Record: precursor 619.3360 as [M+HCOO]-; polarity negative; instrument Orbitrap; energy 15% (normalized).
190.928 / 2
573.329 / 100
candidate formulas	C33H45F3N2O3 (-0.8 ppm), C28H54ClF2O5P (+2.2 ppm), C27H50ClF3N2O5 (+3.1 ppm), C22H49Cl2FN10O2 (-4.0 ppm), C29H49F3N4S2 (+4.7 ppm); 124 CHNOPSFCl formulas within 5 ppm
formula	C33H45F3N2O3
neutral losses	CH2O2 (formic acid from the adduct) to 573.329
smiles	CC1(C)CCC2(C(=O)NCC(F)(F)F)CCC3(C)C(C(=O)CC4C5(C)C=C(C#N)C(=O)C(C)(C)C5CCC43C)C2C1
name	CDDO-dhTFEA
